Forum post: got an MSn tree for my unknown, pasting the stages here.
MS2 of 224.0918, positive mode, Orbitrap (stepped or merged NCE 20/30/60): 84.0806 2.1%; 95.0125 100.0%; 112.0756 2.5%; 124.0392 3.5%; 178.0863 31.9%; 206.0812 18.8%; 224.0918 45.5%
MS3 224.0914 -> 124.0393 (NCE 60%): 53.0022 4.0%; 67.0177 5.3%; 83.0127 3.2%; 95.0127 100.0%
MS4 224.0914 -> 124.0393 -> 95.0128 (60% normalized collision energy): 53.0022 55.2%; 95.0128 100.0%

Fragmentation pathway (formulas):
C11H14NO4+ -(C5H8O2)-> C6H6NO2+ -(CH3N)-> C5H3O2+
Adduct: [M+H]+
Formula: C11H13NO4
Smiles: O=C(O)C1CCN(C(=O)c2ccco2)CC1
